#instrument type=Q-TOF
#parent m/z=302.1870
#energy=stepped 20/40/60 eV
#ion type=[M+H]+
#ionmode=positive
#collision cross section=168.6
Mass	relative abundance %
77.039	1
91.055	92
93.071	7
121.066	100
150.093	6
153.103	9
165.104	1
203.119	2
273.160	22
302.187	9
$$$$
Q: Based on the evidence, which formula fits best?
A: C17H23N3O2
Q: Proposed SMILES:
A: COc1ccccc1CNCC1CCOC1c1ccnn1C
